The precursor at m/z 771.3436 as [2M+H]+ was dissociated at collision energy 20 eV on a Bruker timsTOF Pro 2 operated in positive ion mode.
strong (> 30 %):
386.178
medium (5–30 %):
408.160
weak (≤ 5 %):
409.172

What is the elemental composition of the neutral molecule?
C22H24FNO4
